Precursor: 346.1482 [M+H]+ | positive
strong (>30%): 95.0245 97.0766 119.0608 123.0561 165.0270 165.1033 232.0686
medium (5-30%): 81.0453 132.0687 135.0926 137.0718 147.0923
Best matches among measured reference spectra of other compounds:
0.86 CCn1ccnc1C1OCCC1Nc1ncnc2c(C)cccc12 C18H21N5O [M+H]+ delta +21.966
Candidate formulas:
C14H26F3NOS2 (+0.4 ppm), C12H23N7OS2 (+1.1 ppm), C9H24FN7O2S2 (-2.2 ppm), C17H17F2N5O (+2.3 ppm), C12H20FN7O2S (+7.5 ppm); 55 CHNOPSFCl formulas within 10 ppm
Which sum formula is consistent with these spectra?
C17H17F2N5O
Q: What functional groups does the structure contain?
benzene ring; imidazole; pyrimidine; aryl fluoride
Please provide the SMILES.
CCn1ccnc1C1OCCC1Nc1ncnc2cc(F)c(F)cc12
Instrument:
Bruker timsTOF Pro 2
Which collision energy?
60 eV
CCS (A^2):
177.3
